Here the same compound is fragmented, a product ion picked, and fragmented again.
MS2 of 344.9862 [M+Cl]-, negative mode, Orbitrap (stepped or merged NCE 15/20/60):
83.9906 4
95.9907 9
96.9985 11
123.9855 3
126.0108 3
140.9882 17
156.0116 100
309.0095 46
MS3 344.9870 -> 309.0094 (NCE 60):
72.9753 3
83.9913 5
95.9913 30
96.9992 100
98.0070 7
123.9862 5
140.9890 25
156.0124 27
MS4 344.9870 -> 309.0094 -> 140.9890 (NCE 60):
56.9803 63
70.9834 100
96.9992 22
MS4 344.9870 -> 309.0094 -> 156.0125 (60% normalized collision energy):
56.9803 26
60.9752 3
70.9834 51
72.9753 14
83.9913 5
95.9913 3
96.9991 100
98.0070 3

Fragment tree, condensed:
C13H11Cl2N2O3S- -(ClH)-> C13H10ClN2O3S- -(C7H4ClNO)-> C6H6NO2S-
Q: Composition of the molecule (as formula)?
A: C13H11ClN2O3S
Q: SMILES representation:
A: c1cc(Cl)ccc1NC(=O)Nc1ccsc1C(=O)OC
